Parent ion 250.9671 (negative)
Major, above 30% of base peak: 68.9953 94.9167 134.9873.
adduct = [M-H]-
candidate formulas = C11H6ClO3P (+0.3 ppm), C12H6Cl2O2 (-0.4 ppm), C8H4ClF3N2S (+3.2 ppm), C6HClN8S (+4.1 ppm); 15 CHNOPSFCl formulas within 5 ppm
formula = C12H6Cl2O2
instrument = Orbitrap ID-X
collision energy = 60% (normalized)
